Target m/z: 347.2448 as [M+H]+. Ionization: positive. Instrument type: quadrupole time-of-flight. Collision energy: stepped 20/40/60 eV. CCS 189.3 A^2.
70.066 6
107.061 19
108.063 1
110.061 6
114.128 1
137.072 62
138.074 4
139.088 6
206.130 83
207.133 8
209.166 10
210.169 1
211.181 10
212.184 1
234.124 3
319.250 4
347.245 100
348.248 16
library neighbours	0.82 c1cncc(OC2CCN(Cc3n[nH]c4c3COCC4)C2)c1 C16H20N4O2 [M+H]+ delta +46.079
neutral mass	346.2369
formula	C19H30N4O2
diagnostic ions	70.066 = pyrrolinium (proline/pyrrolidine immonium)
smiles	O=C(NCC1CCCCC1)C1CCCN1Cc1n[nH]c2c1COCC2
